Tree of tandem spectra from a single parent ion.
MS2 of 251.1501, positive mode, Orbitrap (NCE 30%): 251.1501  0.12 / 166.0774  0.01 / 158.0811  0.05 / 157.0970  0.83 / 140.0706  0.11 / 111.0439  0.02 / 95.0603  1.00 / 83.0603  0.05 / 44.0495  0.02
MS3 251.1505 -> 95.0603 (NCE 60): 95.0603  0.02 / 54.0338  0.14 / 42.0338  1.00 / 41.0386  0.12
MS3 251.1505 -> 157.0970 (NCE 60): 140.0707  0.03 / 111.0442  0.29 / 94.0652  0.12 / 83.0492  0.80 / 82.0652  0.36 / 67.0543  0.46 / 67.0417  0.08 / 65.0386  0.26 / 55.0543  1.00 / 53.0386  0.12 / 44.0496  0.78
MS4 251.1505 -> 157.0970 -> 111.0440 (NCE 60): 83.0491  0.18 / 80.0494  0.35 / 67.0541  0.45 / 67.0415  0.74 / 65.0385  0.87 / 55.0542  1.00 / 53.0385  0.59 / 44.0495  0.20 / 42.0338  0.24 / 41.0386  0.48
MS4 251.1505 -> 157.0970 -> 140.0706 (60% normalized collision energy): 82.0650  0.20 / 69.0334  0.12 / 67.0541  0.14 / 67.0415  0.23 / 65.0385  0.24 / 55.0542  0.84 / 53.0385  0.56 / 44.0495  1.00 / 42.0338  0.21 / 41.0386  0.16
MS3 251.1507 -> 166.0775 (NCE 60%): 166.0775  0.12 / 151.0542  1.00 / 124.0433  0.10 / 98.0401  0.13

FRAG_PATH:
C12H19N4O2+ -(C7H12N2O2)-> C5H7N2+
C12H19N4O2+ -(C5H6N2)-> C7H13N2O2+ -(CH6N2)-> C6H7O2+
C12H19N4O2+ -(C5H6N2)-> C7H13N2O2+ -(H3N)-> C7H10NO2+
Adduct	[M+H]+
Formula	C12H18N4O2
Smiles	Cc1[nH]cnc1CNC(=O)C12CNCC1COC2
